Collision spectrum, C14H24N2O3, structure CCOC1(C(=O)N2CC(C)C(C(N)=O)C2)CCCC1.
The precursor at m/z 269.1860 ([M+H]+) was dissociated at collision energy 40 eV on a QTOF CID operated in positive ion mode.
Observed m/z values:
MAJOR (30-100%) | 85.0656 95.0501 112.0763
MODERATE (5-30%) | 84.0816 113.0967 129.1031 138.0555 195.1502
